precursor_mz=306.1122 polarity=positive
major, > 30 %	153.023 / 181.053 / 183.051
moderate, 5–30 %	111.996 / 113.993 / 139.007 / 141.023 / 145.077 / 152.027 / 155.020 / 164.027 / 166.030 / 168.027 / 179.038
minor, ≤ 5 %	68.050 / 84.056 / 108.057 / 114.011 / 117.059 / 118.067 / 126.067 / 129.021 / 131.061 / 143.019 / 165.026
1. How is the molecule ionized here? [M+H]+
2. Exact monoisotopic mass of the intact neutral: 305.1043
3. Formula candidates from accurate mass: C14H16ClN5O (+1.9 ppm), C12H15N7OS (-3.1 ppm), C14H18F3NOS (-3.9 ppm), C17H14F3NO (+7.1 ppm), C13H17F2NO5 (-8.4 ppm); 49 CHNOPSFCl formulas within 10 ppm
4. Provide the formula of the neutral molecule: C14H16ClN5O
5. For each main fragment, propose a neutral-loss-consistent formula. 181.053 C9H10ClN2+, 179.038 C9H8ClN2+, 153.023 C7H6ClN2+, 139.007 C6H4ClN2+, 111.996 C5H3ClN+
6. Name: N-{1-[1-(3-chloropyridin-2-yl)pyrrolidin-3-yl]-1H-pyrazol-3-yl}acetamide
7. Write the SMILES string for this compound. CC(=O)Nc1ccn(C2CCN(c3ncccc3Cl)C2)n1
8. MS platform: Bruker timsTOF Pro 2
9. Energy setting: 40 eV
10. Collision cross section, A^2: 162.3
